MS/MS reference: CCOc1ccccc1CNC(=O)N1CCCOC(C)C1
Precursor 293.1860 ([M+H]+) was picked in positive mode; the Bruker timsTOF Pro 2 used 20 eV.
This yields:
intense [>30%]: 116.1080 135.0814. moderate [5-30%]: 142.0875. faint [<5%]: 91.0552 107.0864 293.1862.
Collision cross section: 170.1
